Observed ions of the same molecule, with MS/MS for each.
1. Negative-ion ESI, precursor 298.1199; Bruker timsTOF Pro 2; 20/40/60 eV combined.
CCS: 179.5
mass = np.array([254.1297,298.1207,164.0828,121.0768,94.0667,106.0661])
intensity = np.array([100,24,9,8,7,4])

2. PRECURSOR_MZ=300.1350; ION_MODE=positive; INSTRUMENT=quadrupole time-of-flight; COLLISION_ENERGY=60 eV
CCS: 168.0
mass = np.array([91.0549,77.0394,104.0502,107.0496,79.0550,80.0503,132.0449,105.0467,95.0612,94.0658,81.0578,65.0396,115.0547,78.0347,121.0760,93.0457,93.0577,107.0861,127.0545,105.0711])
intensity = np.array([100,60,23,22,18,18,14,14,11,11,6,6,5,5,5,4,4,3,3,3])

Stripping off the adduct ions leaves 299.1272 from 298.1199 as [M-H]-, 299.1277 from 300.1350 as [M+H]+.
FORMULA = C16H17N3O3
FRAGMENTS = from the [M+H]+ precursor, 107.0496 C7H7O+, 104.0502 C7H6N+, 91.0549 C7H7+, 79.0550 C6H7+, 77.0394 C6H5+
SMILES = Cc1ccc(NC(=O)c2c(C3CC3)cnn2C)cc1C(=O)O
NAME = 5-(4-cyclopropyl-1-methyl-1H-pyrazole-5-amido)-2-methylbenzoic acid
